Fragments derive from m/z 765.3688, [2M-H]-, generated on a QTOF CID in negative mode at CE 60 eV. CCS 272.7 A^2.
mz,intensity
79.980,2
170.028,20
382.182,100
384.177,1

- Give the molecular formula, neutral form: C18H29N3O4S
- Notes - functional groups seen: amide; tertiary amine; sulfonamide; benzene ring; morpholine
- Compound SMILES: Cc1ccc(S(N)(=O)=O)cc1C(=O)NCC(CC(C)C)N1CCOCC1
